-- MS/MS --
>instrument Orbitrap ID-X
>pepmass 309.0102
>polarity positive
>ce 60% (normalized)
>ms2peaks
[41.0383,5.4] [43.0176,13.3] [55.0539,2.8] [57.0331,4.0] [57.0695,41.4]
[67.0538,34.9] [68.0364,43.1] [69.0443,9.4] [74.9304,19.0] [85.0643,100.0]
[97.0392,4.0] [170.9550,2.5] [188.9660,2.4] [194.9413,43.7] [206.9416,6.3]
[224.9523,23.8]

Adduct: [M+H]+
Neutral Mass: 308.0022
Precursor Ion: C9H14IN2O2+
Fragments: 224.9523 C4H6IN2O+; 194.9413 C3H4IN2+; 85.0643 C5H9O+; 69.0443 C3H5N2+; 68.0364 C3H4N2+; 67.0538 C5H7+; 57.0695 C4H9+; 43.0176 C2H3O+
Diagnostic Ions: 57.0695 = butyl cation
Formula: C9H13IN2O2
Rdbe: 4
Groups: alcohol, pyrazole
Smiles: OCc1cn(C2CCCCO2)nc1I
